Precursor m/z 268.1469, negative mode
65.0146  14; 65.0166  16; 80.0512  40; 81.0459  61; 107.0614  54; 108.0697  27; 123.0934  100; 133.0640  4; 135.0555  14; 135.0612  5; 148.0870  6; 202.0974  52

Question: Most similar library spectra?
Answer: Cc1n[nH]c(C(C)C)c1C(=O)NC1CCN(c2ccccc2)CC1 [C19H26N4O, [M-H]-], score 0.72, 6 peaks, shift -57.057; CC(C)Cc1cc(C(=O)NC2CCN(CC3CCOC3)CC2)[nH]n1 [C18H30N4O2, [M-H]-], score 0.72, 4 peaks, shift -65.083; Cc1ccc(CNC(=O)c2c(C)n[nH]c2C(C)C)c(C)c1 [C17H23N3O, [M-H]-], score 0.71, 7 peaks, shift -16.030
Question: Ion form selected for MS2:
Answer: [M-H]-
Question: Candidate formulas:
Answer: C13H20FN3O2 (+0.8 ppm), C10H21F2N3O3 (-3.4 ppm), C12H25ClFNO2 (-6.0 ppm); 11 CHNOPSFCl formulas within 10 ppm
Question: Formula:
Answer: C13H20FN3O2
Question: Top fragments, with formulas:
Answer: 202.0974 C11H12N3O-; 135.0555 C7H7N2O-; 108.0697 C6H8N2-; 107.0614 C6H7N2-; 65.0146 C3HN2-
Question: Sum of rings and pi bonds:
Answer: 5
Question: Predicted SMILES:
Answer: CC(C)(C)c1cc(C(=O)N2CC(F)CC2CO)[nH]n1
Question: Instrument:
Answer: Bruker timsTOF Pro 2
Question: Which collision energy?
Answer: 60 eV
Question: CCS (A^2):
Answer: 167.9
